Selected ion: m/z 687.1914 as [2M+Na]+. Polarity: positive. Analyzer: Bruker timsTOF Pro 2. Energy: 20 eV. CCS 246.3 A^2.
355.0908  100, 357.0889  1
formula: C16H16N2O6
